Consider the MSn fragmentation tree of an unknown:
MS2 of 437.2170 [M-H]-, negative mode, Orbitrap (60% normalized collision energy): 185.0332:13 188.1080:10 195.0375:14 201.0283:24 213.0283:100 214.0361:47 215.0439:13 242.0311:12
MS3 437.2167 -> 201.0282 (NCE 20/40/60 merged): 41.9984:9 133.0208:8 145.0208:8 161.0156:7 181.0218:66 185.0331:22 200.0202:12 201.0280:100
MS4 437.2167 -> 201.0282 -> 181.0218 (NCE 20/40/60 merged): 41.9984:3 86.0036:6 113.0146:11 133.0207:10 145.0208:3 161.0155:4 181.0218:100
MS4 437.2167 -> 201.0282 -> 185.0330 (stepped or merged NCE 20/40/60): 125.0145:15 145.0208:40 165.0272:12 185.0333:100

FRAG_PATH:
C22H28F3N4O2- -(C14H24N2O)-> C8H4F3N2O- -(FH)-> C8H3F2N2O-
C22H28F3N4O2- -(C14H24N2O)-> C8H4F3N2O- -(O)-> C8H4F3N2-
Molecular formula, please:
C22H29F3N4O2
Give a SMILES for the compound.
CC(C(=O)N1CC(=O)Nc2cc(C(F)(F)F)ccc21)N1CCCC2(CCN(C)CC2)C1
